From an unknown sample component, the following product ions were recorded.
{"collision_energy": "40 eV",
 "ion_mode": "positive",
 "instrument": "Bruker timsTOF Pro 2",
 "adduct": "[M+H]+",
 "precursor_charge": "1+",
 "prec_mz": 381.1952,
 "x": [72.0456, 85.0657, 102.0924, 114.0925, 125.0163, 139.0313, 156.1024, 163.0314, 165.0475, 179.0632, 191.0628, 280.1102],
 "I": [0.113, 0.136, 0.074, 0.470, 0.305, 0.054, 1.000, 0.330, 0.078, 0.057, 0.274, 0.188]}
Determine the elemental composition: C20H29ClN2O3
Connectivity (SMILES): N(CCC(=O)NCC1(c2ccc(Cl)cc2)CCOCC1)C(=O)C(C)(C)C
